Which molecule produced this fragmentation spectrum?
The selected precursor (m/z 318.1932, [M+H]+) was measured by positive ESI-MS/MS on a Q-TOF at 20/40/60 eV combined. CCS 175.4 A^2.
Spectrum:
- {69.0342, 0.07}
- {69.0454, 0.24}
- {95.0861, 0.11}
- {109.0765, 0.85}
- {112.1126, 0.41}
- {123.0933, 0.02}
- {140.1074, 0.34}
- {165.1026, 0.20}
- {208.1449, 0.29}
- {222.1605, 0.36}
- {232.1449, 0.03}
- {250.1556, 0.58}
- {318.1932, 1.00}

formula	C16H23N5O2
smiles	CC(C)C(NC(=O)C(C)(C)n1cccn1)c1nc(C2CC2)no1
name	N-[1-(3-cyclopropyl-1,2,4-oxadiazol-5-yl)-2-methylpropyl]-2-methyl-2-(1H-pyrazol-1-yl)propanamide
